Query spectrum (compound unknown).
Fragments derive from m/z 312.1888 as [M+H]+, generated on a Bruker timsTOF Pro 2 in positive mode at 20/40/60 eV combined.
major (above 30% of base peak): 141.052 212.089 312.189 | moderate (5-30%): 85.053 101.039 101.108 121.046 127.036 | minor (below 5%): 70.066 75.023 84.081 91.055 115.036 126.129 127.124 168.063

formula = C16H23F2N3O
groups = amide, tertiary amine, benzene ring, piperazine, aryl fluoride
smiles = C(=O)(CCc1cccc(F)c1F)NCCN1CCN(C)CC1
name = 3-(2,3-difluorophenyl)-N-[2-(4-methylpiperazin-1-yl)ethyl]propanamide
